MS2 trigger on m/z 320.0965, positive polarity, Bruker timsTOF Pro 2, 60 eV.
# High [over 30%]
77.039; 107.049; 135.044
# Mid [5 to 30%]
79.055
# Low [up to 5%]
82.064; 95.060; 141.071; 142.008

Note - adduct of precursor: [M+H]+
What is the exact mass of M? 319.0878
Precursor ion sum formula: C16H18NO4S+
What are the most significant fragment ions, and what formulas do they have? 135.044 C8H7O2+; 107.049 C7H7O+; 79.055 C6H7+; 77.039 C6H5+
What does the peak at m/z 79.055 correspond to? C6H7+
Interpret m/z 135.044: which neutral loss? C8H11NO2S
Motif-indicating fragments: 77.039 = phenyl
Formula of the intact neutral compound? C16H17NO4S
Unsaturation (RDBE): 9
Functional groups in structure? amide; phenol; benzene ring
Molecular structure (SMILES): c1(O)cc(C)ccc1C(=O)NCCS(=O)(=O)c1ccccc1
